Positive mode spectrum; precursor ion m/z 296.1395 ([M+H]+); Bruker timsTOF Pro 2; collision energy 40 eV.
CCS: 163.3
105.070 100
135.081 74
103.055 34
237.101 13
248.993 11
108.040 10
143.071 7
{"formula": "C17H17N3O2", "fragments": "135.081 C9H11O+; 105.070 C8H9+; 103.055 C8H7+", "smiles": "COc1ccccc1CCNc1nc2ccccc2c(=O)[nH]1"}
